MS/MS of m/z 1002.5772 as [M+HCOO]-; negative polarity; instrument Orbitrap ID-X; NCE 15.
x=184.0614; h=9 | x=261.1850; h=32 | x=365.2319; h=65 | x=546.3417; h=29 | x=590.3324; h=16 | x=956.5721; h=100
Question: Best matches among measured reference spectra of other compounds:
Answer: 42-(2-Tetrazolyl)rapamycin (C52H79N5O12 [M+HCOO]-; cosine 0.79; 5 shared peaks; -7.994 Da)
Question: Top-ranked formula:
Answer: C53H83NO14
Question: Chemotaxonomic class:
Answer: Phenylpropanoids and polyketides / Macrolide lactams
Question: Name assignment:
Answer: 001, RAD
Question: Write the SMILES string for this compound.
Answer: O1C(=O)C2CCCCN2C(=O)C(=O)C2(O)OC(CCC2C)CC(OC)C(C)=CC=CC=CC(C)CC(C)C(=O)C(OC)C(O)C(C)=CC(C)C(=O)CC1C(C)CC1CCC(OCCO)C(OC)C1
